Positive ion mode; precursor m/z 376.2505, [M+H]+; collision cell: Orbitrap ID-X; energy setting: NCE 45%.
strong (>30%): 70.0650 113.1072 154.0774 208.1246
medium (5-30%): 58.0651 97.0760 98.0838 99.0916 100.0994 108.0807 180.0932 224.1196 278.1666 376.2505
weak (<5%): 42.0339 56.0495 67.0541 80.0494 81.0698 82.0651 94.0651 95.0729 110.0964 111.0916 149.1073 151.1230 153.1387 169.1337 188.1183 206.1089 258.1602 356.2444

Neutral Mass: 375.2434
Precursor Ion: C20H31FN5O+
Formula: C20H30FN5O
Smiles: CCc1ncnc(N2CCC(OCC#CCN3CCN(C)CC3)CC2)c1F
